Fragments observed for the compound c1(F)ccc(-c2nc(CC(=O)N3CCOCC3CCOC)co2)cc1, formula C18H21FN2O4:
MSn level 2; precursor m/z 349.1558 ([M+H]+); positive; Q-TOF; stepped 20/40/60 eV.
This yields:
86.0605 365
95.0296 72
101.0389 142
114.0552 38
114.0918 105
118.0868 37
121.0452 864
123.0249 172
146.1180 215
148.0560 195
176.0510 212
204.0462 175
247.0879 39
289.0989 140
317.1299 889
349.1564 999
